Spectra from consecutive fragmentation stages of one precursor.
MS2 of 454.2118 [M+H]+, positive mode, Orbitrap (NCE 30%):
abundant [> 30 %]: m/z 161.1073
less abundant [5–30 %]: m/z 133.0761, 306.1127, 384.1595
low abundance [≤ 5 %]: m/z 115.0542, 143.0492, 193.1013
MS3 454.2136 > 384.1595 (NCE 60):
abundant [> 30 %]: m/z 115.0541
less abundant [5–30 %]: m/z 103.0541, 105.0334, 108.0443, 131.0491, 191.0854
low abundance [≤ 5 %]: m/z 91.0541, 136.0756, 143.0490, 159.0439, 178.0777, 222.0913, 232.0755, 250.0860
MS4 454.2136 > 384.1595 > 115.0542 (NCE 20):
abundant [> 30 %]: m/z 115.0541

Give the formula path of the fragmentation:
C28H28N3O3+ -(C3H6N2)-> C25H22NO3+ -(C16H15NO3)-> C9H7+
- What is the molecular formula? C28H27N3O3
- In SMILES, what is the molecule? c1ccc(C2C3C(=O)N(c4ccc(OCC)cc4)C(=O)C3(c3ccccc3)N3CCCN23)cc1
- Compound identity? 2-(4-ethoxyphenyl)-3a,9-diphenylperhydro-pyrazolo[1,2-a]pyrrolo[3,4-c]pyrazole-1,3-dione
